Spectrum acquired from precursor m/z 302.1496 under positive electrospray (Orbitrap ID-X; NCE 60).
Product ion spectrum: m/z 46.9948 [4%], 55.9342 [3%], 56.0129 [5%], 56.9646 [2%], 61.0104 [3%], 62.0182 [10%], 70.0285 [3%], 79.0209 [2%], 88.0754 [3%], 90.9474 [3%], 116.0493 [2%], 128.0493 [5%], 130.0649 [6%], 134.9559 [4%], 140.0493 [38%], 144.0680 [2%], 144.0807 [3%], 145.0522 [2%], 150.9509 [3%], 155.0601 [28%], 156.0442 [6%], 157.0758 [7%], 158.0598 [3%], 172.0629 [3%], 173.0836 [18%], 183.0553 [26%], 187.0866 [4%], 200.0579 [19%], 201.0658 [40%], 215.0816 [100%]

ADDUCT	[M+H]+
FORMULA	C16H19N3O3
SMILES	COc1cc(CNC(=O)N2CCOCC2)c2ccccc2n1
